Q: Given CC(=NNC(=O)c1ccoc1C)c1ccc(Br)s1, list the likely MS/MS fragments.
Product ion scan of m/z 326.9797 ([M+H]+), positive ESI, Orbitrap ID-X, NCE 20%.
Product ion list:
```
- 201.9321[100%]
- 326.9799[69%]
- 109.0283[56%]
- 165.0659[11%]
- 124.0392[5%]
- 42.0339[4%]
- 244.9381[3%]
- 267.9426[3%]
- 83.0491[2%]
```
